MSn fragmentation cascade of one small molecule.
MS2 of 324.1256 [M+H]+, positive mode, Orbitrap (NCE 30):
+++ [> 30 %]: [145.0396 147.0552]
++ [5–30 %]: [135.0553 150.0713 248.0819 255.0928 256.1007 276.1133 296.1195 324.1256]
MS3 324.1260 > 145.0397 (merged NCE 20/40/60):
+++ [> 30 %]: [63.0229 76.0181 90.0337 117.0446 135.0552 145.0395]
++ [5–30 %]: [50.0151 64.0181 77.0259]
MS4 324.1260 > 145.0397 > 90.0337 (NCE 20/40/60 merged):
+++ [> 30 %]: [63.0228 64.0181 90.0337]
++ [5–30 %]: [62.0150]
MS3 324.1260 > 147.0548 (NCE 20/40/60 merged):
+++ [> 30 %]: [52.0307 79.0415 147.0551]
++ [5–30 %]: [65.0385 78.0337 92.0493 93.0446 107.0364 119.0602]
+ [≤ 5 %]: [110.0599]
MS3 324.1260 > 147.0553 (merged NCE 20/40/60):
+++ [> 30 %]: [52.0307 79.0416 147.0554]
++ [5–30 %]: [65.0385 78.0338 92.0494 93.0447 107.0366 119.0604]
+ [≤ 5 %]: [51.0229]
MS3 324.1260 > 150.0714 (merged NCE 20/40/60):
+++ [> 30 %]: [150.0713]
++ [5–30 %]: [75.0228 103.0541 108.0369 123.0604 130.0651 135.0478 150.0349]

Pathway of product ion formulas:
C17H15FN5O+ -(C9H10FN3)-> C8H5N2O+ -(C2HNO)-> C6H4N+
C17H15FN5O+ -(C9H8FN3)-> C8H7N2O+
C17H15FN5O+ -(C9H8FN3)-> C8H7N2O+
C17H15FN5O+ -(C8H6N4O)-> C9H9FN+
- Which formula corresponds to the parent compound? C17H14FN5O
- Propose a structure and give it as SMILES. c1(C(=O)N2CCCc3ccc(F)cc32)cncc(-n2ccnn2)c1
